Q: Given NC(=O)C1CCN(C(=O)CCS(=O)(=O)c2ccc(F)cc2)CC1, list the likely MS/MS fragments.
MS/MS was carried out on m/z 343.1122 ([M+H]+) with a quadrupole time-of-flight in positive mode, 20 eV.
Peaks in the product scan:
strong (>30%): 298.092 343.113
medium (5-30%): 112.077 129.103 142.996 183.114 215.019 326.087
weak (<5%): 84.082 111.092 138.093 166.088 244.044
CCS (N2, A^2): 175.7
